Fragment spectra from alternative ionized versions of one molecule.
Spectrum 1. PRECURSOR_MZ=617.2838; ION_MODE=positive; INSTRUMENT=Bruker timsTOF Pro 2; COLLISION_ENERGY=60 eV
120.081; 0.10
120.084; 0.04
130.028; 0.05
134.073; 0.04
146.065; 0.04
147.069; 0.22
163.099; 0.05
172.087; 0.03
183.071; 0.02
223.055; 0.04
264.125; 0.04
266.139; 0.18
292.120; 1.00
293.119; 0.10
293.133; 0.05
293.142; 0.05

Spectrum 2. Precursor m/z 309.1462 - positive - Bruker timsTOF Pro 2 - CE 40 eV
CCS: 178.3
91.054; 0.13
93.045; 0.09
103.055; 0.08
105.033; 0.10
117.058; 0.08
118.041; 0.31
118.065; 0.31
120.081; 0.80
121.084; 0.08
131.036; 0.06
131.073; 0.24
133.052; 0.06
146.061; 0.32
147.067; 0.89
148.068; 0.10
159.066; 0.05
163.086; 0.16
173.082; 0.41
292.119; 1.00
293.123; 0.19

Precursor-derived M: 308.1383 from 617.2838 as [2M+H]+; 308.1389 from 309.1462 as [M+H]+.
Empirical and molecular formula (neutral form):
C16H16N6O
Formula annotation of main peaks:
from the [M+H]+ precursor, 292.119 C16H14N5O+; 173.082 C9H9N4+; 147.067 C7H7N4+; 146.061 C9H8NO+; 120.081 C8H10N+
Best-matching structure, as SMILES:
N#Cc1nccnc1N1CCN(c2ccc(C(N)=O)cc2)CC1
